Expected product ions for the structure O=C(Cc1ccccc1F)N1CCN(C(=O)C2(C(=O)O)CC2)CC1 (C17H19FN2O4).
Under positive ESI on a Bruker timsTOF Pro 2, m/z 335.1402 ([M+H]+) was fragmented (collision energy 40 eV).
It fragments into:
m/z = 87.092 h = 58; m/z = 95.013 h = 28; m/z = 109.045 h = 100; m/z = 113.024 h = 44; m/z = 136.077 h = 34; m/z = 152.071 h = 23; m/z = 163.087 h = 27; m/z = 181.098 h = 29
